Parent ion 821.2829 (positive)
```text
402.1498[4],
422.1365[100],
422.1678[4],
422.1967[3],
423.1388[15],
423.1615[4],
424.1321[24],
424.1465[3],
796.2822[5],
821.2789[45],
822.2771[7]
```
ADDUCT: [2M+Na]+
NEUTRAL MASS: 399.1462
FORMULA: C20H22ClN5O2
INSTRUMENT: Bruker timsTOF Pro 2
COLLISION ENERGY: 20 eV
CCS: 240.4
